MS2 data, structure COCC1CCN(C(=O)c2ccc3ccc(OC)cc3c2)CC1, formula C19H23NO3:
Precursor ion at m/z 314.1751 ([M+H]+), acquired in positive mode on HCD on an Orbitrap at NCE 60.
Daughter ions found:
175.0754 | 100,
157.0647 | 55 [C11H9O+],
142.0412 | 37 [C10H6O+],
185.0592 | 24 [C12H9O2+],
128.0619 | 6 [C10H8+],
145.0646 | 3 [C10H9O+],
129.0695 | 3 [C10H9+]
